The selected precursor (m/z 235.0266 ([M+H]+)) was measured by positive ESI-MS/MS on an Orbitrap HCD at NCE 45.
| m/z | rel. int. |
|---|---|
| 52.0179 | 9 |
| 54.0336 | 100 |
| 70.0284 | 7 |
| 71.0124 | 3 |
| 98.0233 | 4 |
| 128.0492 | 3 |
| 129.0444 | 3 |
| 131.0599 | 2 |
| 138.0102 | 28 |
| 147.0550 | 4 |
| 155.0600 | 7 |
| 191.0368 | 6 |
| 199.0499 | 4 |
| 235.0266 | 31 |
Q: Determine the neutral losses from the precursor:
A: ClH (hydrogen chloride) to 199.0499, CO2 (carbon dioxide) to 191.0368
Q: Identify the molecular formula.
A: C11H7ClN2O2
Q: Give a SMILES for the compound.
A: c1cccc(Cl)c1-c1ncc(C(=O)O)cn1
Q: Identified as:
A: 2-(2-CHLOROPHENYL)PYRIMIDINE-5-CARBOXYLIC ACID
